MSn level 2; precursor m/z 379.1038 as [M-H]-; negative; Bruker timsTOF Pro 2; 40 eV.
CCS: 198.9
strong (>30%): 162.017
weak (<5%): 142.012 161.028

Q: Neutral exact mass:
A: 380.1096
Q: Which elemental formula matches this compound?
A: C17H15F3N4O3
Q: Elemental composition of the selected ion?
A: C17H14F3N4O3-
Q: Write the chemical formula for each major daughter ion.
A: 162.017 C6H3F3NO-
Q: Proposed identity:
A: 6-(3-{[5-(trifluoromethyl)pyridin-2-yl]oxy}pyrrolidine-1-carbonyl)pyridine-3-carboxamide
Q: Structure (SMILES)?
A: NC(=O)c1ccc(C(=O)N2CCC(Oc3ccc(C(F)(F)F)cn3)C2)nc1
